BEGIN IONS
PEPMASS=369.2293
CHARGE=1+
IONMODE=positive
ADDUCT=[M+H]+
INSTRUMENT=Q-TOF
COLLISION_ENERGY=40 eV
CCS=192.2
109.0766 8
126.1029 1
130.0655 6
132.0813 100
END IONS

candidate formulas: C21H28N4O2 (+2.2 ppm), C21H36OS2 (+3.4 ppm), C14H33FN6S2 (+7.6 ppm), C19H27F3N4 (+8.8 ppm), C17H24N10 (+9.5 ppm); 41 CHNOPSFCl formulas within 10 ppm
formula: C21H28N4O2
precursor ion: C21H29N4O2+
rdbe: 10
name: N-[(1,3-dimethyl-1H-pyrazol-5-yl)methyl]-2-(3-methylbutanoyl)-1,2,3,4-tetrahydroisoquinoline-3-carboxamide
smiles: Cc1cc(CNC(=O)C2Cc3ccccc3CN2C(=O)CC(C)C)n(C)n1
